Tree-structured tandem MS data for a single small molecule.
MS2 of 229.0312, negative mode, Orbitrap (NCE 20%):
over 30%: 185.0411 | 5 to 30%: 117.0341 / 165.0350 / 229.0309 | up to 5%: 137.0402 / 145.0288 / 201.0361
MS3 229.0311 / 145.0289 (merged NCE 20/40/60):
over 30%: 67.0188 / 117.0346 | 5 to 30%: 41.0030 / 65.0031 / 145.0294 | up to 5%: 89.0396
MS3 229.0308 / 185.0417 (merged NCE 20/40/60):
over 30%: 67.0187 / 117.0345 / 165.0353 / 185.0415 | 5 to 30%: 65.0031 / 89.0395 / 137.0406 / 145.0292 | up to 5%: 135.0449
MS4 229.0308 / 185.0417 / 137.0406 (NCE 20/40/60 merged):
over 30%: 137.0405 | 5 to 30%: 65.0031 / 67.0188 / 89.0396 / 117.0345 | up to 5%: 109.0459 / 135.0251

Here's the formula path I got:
C10H7F2O4-, minus CH2F2O2 gives C9H5O2-
C10H7F2O4-, minus CO2 gives C9H7F2O2-, minus CHFO gives C8H6FO-
Which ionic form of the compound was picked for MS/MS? [M-H]-
Give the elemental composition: C10H8F2O4
Assigned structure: C(=O)(O)C1Cc2ccc(OC(F)F)cc2O1
Identity: 6-(difluoromethoxy)-2,3-dihydro-1-benzofuran-2-carboxylic acid
